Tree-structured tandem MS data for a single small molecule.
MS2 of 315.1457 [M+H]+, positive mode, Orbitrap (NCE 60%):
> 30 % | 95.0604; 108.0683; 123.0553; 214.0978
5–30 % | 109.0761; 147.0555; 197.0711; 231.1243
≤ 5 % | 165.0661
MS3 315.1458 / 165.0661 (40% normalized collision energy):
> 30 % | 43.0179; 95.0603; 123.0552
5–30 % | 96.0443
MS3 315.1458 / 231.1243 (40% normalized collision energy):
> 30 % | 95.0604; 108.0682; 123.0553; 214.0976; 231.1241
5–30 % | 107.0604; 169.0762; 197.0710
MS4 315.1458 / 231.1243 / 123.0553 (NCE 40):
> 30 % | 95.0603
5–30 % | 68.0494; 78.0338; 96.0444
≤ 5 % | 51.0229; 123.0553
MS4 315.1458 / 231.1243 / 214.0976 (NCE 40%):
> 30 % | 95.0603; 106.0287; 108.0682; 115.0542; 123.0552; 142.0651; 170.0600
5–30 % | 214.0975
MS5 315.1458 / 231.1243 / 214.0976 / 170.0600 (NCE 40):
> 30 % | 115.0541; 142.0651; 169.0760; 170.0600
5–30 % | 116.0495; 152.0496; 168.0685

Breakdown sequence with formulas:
C16H19N4O3+, minus C8H10N2O gives C8H9N2O2+
C16H19N4O3+, minus C4H4O2 gives C12H15N4O+, minus C6H8N2 gives C6H7N2O+
C16H19N4O3+, minus C4H4O2 gives C12H15N4O+, minus H3N gives C12H12N3O+, minus CH4N2 gives C11H8NO+
- Formula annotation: C16H18N4O3
- Structure, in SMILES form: CC(=O)Nc1ccc(Oc2ccc(NC(C)=O)c(N)c2)cc1N
